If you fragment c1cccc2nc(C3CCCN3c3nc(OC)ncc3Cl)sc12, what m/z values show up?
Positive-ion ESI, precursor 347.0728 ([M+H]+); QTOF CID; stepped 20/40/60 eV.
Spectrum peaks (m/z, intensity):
up to 5% at m/z 109.0111, 154.0655, 155.0728, 198.0432, 311.0966.
5 to 30% at m/z 143.0010, 148.0219, 160.0273, 172.0270, 186.0376, 202.0689, 212.0589.
over 30% at m/z 173.0296, 188.0532, 347.0735.
